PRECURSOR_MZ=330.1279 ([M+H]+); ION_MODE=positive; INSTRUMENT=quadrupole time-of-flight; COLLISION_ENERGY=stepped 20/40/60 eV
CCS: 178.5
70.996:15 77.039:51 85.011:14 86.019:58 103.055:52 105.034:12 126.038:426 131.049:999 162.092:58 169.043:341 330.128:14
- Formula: C17H19N3O2S
- Peak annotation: 169.043 C7H9N2OS+; 131.049 C9H7O+; 126.038 C6H8NS+
- Loss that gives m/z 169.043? C10H11NO
- Predicted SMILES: Cc1nc(CNC(=O)N(C)Cc2cc3ccccc3o2)sc1C
